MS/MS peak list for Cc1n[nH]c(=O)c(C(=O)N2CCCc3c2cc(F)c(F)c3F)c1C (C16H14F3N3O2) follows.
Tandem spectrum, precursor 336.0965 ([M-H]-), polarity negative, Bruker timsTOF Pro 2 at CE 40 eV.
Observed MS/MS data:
MAJOR, over 30% | 184.039 [C9H5F3N-], 186.054 [C9H7F3N-], 288.096 [C15H12F2N3O-]
MODERATE, 5 to 30% | 123.056 [C6H7N2O-], 149.036 [C7H5N2O2-], 182.022 [C9H3F3N-], 286.080 [C15H10F2N3O-], 293.042 [C13H6F3N3O2-]
